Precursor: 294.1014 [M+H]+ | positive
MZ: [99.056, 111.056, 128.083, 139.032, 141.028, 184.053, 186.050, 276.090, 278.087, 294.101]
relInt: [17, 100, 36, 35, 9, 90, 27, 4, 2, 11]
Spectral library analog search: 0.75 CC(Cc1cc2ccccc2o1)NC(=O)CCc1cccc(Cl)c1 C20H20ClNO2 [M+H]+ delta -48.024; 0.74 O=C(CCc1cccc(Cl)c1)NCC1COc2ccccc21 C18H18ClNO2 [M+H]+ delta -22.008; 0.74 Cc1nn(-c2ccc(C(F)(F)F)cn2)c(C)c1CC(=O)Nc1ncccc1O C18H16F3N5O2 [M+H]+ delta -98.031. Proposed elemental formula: C14H16ClN3O2. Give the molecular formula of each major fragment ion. 184.053 C9H11ClNO+, 128.083 C5H10N3O+, 111.056 C5H7N2O+. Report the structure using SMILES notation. Clc1cc(CC(=O)NCCc2nc(C)no2)ccc1C. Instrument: Bruker timsTOF Pro 2. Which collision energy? 20 eV. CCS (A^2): 169.7.
